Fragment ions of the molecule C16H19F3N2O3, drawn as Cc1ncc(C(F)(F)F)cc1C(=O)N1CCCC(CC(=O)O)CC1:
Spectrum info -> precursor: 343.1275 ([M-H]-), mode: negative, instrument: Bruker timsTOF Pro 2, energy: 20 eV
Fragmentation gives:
134.058 (10), 160.039 (63, C7H5F3N-), 257.129 (5, C15H17N2O2-), 261.104 (10), 285.104 (15, C16H14FN2O2-), 299.138 (43, C15H18F3N2O-), 323.119 (14, C16H17F2N2O3-), 343.128 (100, C16H18F3N2O3-)
